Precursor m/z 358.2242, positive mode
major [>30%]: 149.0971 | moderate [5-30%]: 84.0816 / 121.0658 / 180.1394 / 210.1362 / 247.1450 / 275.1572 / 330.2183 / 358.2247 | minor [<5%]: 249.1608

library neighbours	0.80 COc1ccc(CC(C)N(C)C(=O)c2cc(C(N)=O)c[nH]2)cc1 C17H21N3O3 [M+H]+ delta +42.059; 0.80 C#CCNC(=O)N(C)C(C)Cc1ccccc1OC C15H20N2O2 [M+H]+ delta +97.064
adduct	[M+H]+
formula	C19H27N5O2
fragments	210.1362 C9H16N5O+; 180.1394 C11H18NO+; 149.0971 C10H13O+; 121.0658 C8H9O+; 84.0816 C5H10N+
smiles	COc1ccccc1CC(C)N(C)C(=O)c1cn(C2CCNCC2)nn1
instrument	Bruker timsTOF Pro 2
collision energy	20 eV
ccs	184.3
